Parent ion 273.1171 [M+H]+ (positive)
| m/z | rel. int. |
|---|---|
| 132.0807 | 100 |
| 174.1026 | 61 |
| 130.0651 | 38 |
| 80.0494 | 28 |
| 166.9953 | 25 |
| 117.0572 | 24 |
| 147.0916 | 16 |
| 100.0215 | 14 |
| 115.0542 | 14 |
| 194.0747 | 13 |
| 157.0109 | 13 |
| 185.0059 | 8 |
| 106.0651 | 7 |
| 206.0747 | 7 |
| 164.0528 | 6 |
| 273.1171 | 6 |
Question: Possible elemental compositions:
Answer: C14H16N4S (+0.9 ppm), C12H18FN2O2P (+3.1 ppm), C11H17FN4OS (-3.3 ppm), C11H14F2N4O2 (+4.9 ppm); 13 CHNOPSFCl formulas within 5 ppm
Question: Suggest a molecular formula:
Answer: C14H16N4S
Question: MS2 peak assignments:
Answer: 147.0916 C9H11N2+; 132.0807 C9H10N+; 130.0651 C9H8N+; 117.0572 C8H7N+; 80.0494 C5H6N+
Question: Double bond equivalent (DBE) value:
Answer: 9
Question: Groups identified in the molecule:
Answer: pyridine; pyrrolidine
Question: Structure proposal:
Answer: c1cncc(C2CCCN2c2nc(C3CC3)ns2)c1
Question: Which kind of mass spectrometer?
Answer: Orbitrap ID-X
Question: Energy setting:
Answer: NCE 45%
